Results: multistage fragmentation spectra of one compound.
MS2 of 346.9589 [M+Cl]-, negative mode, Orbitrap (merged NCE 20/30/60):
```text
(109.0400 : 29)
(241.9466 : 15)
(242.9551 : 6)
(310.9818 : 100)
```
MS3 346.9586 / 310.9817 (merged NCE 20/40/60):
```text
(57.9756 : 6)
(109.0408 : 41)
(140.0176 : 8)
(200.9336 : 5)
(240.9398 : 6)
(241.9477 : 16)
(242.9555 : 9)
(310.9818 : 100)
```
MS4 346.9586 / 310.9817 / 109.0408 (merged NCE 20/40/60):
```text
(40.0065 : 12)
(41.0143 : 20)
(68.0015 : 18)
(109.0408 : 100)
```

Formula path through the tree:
C13H10Cl3N2OS-, minus ClH gives C13H9Cl2N2OS-
- Predicted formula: C13H10Cl2N2OS
- SMILES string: c1(-c2csc(NC(=O)C3CC3)n2)ccc(Cl)c(Cl)c1
